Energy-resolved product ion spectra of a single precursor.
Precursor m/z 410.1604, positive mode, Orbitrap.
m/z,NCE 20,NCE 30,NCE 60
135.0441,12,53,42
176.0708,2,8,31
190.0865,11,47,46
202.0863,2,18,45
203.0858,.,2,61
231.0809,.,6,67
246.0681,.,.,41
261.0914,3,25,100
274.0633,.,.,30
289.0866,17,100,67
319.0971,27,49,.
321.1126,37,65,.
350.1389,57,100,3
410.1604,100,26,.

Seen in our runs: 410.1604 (C23H24NO6+) tops the low-energy scan, 261.0914 (C18H13O2+) tops the high-energy scan.
1. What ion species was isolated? [M+H]+
2. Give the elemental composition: C23H23NO6
3. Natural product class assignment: Alkaloids / Tyrosine alkaloids / Isoquinoline alkaloids
4. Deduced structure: CC(=O)OC1Cc2cc3c(cc2C2N(C)Cc4c(ccc5c4OCO5)C12C)OCO3
5. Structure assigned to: Acetylcorynoline
